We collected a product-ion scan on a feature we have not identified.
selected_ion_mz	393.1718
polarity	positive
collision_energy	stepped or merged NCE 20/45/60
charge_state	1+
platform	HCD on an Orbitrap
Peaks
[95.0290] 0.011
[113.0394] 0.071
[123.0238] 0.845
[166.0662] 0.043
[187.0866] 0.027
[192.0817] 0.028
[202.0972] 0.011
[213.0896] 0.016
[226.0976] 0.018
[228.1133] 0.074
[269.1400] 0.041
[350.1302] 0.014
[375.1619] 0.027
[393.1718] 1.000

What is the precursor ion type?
[M+H]+
Formula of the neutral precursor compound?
C22H21FN4O2
Identify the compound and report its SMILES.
COc1ccc(-c2ccc(N3CCN(C(=O)c4cccc(F)c4)CC3)nn2)cc1
